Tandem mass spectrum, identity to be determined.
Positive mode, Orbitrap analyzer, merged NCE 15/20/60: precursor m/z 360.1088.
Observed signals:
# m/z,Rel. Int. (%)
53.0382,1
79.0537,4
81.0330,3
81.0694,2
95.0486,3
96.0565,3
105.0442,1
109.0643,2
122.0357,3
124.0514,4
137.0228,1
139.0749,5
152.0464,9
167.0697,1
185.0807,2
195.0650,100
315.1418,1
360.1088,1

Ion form [M+H]+; neutral M computed as 360.1088 - 1.0073 = 359.1015.
Mass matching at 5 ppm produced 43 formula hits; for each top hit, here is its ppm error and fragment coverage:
C15H18FNO8 -0.3 ppm, 99%
C11H17N7O5S +0.9 ppm, 99%
C18H17NO7 +2.8 ppm, 99%
C16H14FN5O4 -4.1 ppm, 99%
Parsimony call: C18H17NO7 (+2.8 ppm, RDBE 11) beats C15H18FNO8, which covers the fragments equally but needs more heteroatom kinds.
Proposed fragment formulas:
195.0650 C10H11O4+, loss of C8H7NO3
152.0464 C8H8O3+, loss of C10H10NO4
139.0749 C8H11O2+, loss of C10H7NO5
124.0514 C7H8O2+, loss of C11H10NO5
Verdict: c1(COC(=O)c2cc(OC)c(OC)c(OC)c2)cc(-c2ccco2)on1 (formula C18H17NO7).
